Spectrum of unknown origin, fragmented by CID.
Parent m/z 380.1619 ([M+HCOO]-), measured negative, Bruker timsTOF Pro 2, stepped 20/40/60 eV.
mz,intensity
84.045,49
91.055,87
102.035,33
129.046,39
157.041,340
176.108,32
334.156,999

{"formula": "C20H21N3O2", "name": "2-benzyl-N-[(3-cyanophenyl)methyl]morpholine-4-carboxamide", "smiles": "N#Cc1cccc(CNC(=O)N2CCOC(Cc3ccccc3)C2)c1"}
